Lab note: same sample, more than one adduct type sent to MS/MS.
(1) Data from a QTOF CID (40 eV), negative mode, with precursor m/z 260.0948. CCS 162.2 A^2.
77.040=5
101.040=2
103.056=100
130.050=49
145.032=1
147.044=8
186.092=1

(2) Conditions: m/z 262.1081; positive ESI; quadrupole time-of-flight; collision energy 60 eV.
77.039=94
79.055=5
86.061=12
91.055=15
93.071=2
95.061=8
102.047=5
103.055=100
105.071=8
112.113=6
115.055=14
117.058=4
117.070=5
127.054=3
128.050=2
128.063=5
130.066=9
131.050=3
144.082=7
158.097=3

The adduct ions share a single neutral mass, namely 261.1021 from 260.0948 as [M-H]-, 261.1008 from 262.1081 as [M+H]+.
Based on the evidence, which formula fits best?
C14H15NO4
Product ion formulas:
from the [M+H]+ precursor, 115.055 C9H7+; 103.055 C8H7+; 91.055 C7H7+; 86.061 C4H8NO+; 77.039 C6H5+
Top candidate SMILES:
O=C(O)C1COCCN1C(=O)C1Cc2ccccc21
